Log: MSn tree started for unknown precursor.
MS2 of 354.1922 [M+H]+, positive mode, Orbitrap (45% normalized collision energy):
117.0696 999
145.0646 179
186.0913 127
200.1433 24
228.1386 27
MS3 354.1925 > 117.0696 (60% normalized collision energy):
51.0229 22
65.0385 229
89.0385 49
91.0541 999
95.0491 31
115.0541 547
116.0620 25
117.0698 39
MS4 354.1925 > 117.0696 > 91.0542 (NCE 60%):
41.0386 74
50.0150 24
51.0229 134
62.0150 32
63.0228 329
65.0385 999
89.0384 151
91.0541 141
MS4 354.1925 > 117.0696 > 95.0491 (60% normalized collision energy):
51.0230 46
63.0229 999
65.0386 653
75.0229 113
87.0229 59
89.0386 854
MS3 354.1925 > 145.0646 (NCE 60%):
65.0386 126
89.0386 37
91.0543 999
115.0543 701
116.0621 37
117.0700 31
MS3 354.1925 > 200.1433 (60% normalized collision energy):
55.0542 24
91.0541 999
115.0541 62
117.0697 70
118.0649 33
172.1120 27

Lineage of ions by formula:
C19H24N5O2+ -(C10H15N5O2)-> C9H9+ -(C2H2)-> C7H7+
C19H24N5O2+ -(C9H15N5O)-> C10H9O+
C19H24N5O2+ -(C5H6N4O2)-> C14H18N+
Neutral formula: C19H23N5O2
Output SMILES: NC(=O)c1ncn(C2CCN(C(=O)C3(c4ccccc4)CC3)CC2)c1N
